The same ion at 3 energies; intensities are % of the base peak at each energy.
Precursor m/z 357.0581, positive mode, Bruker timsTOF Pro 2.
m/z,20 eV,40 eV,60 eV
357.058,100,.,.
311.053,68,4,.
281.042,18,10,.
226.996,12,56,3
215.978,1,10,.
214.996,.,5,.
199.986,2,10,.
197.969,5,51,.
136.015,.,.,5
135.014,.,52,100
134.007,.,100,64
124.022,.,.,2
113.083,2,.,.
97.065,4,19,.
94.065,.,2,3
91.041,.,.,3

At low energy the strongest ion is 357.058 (C14H17N2O5S2+), but at high energy 135.014 (C7H5NS+) outgrows it.
Adduct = [M+H]+
Fragments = 311.053 C13H15N2O3S2+, 281.042 C12H13N2O2S2+, 226.996 C8H7N2O2S2+, 197.969 C7H4NO2S2+, 135.014 C7H5NS+, 134.007 C7H4NS+, 97.065 C6H9O+
Formula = C14H16N2O5S2
Smiles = O=C(O)C1(CNS(=O)(=O)c2cnc3ccsc3c2)CCOCC1
Name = 4-({thieno[3,2-b]pyridine-6-sulfonamido}methyl)oxane-4-carboxylic acid
